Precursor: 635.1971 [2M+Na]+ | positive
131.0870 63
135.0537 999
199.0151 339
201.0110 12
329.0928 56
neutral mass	306.1038
formula	C15H18N2O3S
precursor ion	C30H36N4NaO6S2+
fragments	329.0928 C15H18N2NaO3S+, 135.0537 C5H8N2NaO+, 131.0870 C10H11+
groups	sulfone, benzene ring
name	5-ethyl-3-[(1,2,3,4-tetrahydronaphthalene-1-sulfonyl)methyl]-1,2,4-oxadiazole
smiles	c1(CS(=O)(=O)C2CCCc3ccccc32)noc(CC)n1
instrument	Bruker timsTOF Pro 2
collision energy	40 eV
ccs	240.8
